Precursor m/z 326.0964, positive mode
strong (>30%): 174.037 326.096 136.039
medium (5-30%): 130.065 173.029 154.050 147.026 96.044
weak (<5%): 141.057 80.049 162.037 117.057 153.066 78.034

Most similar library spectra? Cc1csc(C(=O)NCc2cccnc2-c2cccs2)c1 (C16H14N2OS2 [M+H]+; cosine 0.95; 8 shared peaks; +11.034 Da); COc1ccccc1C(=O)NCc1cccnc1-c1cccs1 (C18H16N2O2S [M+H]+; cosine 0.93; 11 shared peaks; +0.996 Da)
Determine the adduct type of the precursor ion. [M+H]+
Monoisotopic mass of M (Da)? 325.0885
Deduce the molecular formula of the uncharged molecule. C17H15N3O2S
Label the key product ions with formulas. 174.037 C10H8NS+; 173.029 C10H7NS+; 136.039 C7H6NO2+; 96.044 C5H6NO+; 80.049 C5H6N+
Proposed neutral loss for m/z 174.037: C7H8N2O2
Predicted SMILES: COc1ncccc1C(=O)NCc1cccnc1-c1ccsc1
MS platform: Orbitrap ID-X
Which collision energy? NCE 20/30/45/60 merged
